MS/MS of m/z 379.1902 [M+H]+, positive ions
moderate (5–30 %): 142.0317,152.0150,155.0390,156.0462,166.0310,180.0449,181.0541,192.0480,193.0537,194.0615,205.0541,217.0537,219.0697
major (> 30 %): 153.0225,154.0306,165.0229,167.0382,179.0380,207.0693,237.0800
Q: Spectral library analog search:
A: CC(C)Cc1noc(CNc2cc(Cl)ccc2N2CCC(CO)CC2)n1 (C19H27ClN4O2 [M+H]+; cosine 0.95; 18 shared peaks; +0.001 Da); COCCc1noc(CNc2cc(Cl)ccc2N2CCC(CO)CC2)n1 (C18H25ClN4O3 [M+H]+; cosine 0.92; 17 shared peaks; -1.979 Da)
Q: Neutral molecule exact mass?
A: 378.1823
Q: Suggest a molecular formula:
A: C19H27ClN4O2
Q: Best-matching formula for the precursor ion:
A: C19H28ClN4O2+
Q: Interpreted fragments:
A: 237.0800 C12H14ClN2O+; 207.0693 C11H12ClN2+; 179.0380 C9H8ClN2+; 167.0382 C8H8ClN2+; 153.0225 C7H6ClN2+
Q: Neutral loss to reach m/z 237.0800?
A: C7H14N2O
Q: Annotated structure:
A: CC(C)(C)c1noc(CNc2cc(Cl)ccc2N2CCC(CO)CC2)n1
Q: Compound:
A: [1-(2-{[(3-tert-butyl-1,2,4-oxadiazol-5-yl)methyl]amino}-4-chlorophenyl)piperidin-4-yl]methanol
Q: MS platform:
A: Bruker timsTOF Pro 2
Q: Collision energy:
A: 60 eV
Q: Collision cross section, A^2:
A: 191.6
